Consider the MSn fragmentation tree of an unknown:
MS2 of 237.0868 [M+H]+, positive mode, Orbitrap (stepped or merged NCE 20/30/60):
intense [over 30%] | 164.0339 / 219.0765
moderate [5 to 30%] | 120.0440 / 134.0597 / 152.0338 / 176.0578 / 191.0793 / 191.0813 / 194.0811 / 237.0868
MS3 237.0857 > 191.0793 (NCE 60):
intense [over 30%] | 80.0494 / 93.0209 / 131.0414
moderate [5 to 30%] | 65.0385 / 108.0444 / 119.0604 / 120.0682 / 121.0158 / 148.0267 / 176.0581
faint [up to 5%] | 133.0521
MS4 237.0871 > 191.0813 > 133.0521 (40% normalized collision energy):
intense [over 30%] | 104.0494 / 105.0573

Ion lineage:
C11H13N2O4+ -(CH2O2)-> C10H11N2O2+ -(C2H4NO)-> C8H7NO+
Q: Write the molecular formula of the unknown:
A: C11H12N2O4
Q: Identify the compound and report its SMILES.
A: COc1ccc(C(=O)O)cc1N1CCNC1=O
